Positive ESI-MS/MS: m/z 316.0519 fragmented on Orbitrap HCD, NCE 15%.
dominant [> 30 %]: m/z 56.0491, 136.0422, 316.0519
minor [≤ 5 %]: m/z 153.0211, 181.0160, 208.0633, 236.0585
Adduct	[M+H]+
Formula	C12H14ClN3O3S
Groups	sulfone, primary amine, benzene ring, aryl chloride
Smiles	CS(=O)(=O)CCC(N)c1nc(-c2ccc(Cl)cc2)no1
